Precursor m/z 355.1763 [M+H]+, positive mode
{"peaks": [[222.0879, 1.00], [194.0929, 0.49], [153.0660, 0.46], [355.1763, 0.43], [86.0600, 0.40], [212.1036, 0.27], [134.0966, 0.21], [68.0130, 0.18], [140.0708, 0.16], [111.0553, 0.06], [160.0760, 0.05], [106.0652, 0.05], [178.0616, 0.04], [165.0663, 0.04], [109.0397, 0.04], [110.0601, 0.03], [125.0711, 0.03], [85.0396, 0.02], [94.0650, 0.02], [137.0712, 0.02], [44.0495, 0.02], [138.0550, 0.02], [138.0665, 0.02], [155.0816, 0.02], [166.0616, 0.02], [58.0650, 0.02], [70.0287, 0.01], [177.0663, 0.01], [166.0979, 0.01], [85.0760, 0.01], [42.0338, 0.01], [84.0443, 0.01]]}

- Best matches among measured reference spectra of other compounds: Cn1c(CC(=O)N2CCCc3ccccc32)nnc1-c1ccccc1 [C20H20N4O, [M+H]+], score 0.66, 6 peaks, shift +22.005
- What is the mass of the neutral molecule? 354.1692
- What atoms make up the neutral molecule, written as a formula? C19H22N4O3
- Precursor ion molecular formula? C19H23N4O3+
- Structure, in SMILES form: O1CCN(c2cc(=O)nc(CC(=O)N3c4ccccc4CC3C)[nH]2)CC1
- Instrument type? Orbitrap ID-X
- Energy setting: merged NCE 20/45/60
